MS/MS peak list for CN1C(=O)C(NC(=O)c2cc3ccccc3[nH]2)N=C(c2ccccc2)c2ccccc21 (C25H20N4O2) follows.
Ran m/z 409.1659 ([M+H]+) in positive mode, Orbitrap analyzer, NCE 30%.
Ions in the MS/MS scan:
#ProductMz  I  assignment
144.0445  18  C9H6NO+
146.0602  4  C9H8NO+
221.1076  100  C15H13N2+
248.1185  3  C16H14N3+
249.1025  60  C16H13N2O+
266.1291  3  C16H16N3O+
